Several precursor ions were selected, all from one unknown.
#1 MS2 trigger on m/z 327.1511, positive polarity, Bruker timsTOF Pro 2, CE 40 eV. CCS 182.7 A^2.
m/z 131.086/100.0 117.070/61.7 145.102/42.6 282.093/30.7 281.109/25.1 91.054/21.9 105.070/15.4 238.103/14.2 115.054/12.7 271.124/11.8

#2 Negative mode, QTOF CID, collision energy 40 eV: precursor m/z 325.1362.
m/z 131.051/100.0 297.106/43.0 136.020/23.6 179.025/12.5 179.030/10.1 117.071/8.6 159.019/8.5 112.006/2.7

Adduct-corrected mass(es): 326.1438 from 327.1511 as [M+H]+, 326.1435 from 325.1362 as [M-H]-.
Formula	C19H19FN2O2
Fragments	from the [M-H]- precursor, 297.106 C17H14FN2O2-; 159.019 C8H3N2O2-; 136.020 C7H3FNO-; 131.051 C9H7O-; 117.071 C9H9-
Smiles	Cc1cccc(C2(C(=O)Nc3ccc(F)c(C(N)=O)c3)CCC2)c1
